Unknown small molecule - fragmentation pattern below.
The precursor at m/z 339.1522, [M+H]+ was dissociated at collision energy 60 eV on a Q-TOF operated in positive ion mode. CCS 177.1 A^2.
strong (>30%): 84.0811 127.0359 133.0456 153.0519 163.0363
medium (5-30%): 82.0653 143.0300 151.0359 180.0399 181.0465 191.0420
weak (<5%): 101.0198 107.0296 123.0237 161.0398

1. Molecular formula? C17H20F2N2O3
2. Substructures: carboxylic acid, amide, secondary amine, benzene ring, pyrrolidine, aryl fluoride
3. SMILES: CC1(NCC(=O)O)CCN(C(=O)C2CC2c2ccc(F)cc2F)C1
